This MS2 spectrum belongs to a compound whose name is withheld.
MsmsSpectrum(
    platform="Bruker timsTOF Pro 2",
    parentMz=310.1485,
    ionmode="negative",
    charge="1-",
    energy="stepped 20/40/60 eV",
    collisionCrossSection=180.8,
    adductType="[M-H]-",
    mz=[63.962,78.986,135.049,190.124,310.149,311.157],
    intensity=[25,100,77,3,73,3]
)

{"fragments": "135.049 C5H11O2S-, 78.986 CH3O2S-, 63.962 O2S-", "formula": "C16H25NO3S", "smiles": "Cc1cc(C)cc(C(C)NC(=O)CS(=O)(=O)CC(C)C)c1"}
